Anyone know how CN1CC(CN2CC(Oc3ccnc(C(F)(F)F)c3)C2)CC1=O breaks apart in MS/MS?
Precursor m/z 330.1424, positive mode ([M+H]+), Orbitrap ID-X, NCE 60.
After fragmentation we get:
STRONG (>30%):
70.0649 [C4H8N+]
MEDIUM (5-30%):
42.0338 [C2H4N+],58.0650 [C3H8N+]
WEAK (<5%):
84.0806 [C5H10N+],96.0442 [C5H6NO+],131.0600 [C8H7N2+]
